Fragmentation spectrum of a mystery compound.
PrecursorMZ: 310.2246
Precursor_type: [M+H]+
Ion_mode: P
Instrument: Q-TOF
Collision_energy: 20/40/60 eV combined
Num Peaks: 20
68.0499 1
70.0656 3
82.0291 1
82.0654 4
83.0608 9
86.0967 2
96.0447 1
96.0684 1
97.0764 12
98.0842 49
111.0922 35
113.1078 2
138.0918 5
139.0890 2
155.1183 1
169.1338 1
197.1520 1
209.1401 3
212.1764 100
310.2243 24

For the [M+H]+ case the neutral comes to 310.2246 - 1.0073 = 309.2173 Da.
Accurate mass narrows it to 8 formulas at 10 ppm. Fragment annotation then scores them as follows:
C13H32N3O3P -2.6 ppm, 26%
C15H27N5O2 +2.7 ppm, 100%
C10H25F2N9 -9.0 ppm, 96%
Peak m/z 139.0890 is consistent with C7H11N2O+, a subformula of C15H27N5O2 but not of C10H25F2N9.
We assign C15H27N5O2, which fits the MS/MS peaks best (+2.7 ppm; RDBE = 5).
Fragment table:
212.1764 C11H22N3O+, loss of C4H6N2O
111.0922 C6H11N2+, loss of C9H17N3O2
98.0842 C5H10N2+, loss of C10H18N3O2
97.0764 C5H9N2+, loss of C10H19N3O2
83.0608 C4H7N2+, loss of C11H21N3O2
Pretty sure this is CCc1nnc(CN2CCN(CC(=O)NCC(C)C)CC2)o1 - formula checks out as C15H27N5O2.
